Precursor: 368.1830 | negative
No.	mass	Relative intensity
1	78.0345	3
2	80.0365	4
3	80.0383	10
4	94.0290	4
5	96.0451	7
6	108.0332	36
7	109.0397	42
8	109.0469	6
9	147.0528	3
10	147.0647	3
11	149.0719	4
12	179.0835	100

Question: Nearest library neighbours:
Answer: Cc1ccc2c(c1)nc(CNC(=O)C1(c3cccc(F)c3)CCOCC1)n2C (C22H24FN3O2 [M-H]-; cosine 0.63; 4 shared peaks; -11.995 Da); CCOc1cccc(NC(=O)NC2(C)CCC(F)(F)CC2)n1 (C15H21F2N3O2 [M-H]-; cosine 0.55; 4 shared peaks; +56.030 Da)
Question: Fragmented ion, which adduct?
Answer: [M+HCOO]-
Question: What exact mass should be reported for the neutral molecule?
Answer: 323.1845
Question: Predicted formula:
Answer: C16H25N3O4
Question: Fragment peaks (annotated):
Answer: 179.0835 C9H11N2O2-, 109.0397 C5H5N2O-, 108.0332 C5H4N2O-
Question: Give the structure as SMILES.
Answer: CNC(=O)CC1(O)CCCN(C(=O)c2c(C)noc2C(C)C)C1
Question: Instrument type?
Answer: Bruker timsTOF Pro 2
Question: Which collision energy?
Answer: 60 eV
Question: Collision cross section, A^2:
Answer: 182.8
